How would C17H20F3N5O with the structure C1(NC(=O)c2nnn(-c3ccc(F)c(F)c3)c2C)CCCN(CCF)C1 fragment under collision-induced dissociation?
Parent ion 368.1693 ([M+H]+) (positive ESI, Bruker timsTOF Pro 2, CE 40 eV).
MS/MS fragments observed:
large:
130.103 [C7H13FN+]
medium:
102.072 [C5H9FN+] 166.047 194.042
small:
76.056 [C3H7FN+] 110.097 [C7H12N+] 128.087 [C7H11FN+] 154.047 168.058 173.109 [C8H14FN2O+]
CCS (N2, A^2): 189.5
